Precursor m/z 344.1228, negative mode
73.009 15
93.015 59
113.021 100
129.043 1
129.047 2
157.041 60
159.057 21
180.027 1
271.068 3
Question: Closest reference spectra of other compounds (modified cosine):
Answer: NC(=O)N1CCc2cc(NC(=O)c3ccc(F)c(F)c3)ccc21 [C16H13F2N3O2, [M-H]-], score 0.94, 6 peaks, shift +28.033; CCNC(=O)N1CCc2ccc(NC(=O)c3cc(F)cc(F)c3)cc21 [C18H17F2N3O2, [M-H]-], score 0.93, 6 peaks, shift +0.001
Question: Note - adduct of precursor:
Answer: [M-H]-
Question: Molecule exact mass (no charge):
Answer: 345.1289
Question: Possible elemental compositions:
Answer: C10H24FN5O3S2 (-1.1 ppm), C18H17F2N3O2 (+3.5 ppm), C13H15F4N7 (-7.0 ppm), C8H21F2N9S2 (-8.3 ppm), C10H25ClN5O4P (-9.2 ppm); 66 CHNOPSFCl formulas within 10 ppm
Question: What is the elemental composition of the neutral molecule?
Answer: C18H17F2N3O2
Question: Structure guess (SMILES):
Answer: CCNC(=O)N1CCc2ccc(NC(=O)c3ccc(F)c(F)c3)cc21
Question: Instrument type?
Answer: Bruker timsTOF Pro 2
Question: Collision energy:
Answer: 60 eV
Question: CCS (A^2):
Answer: 182.4
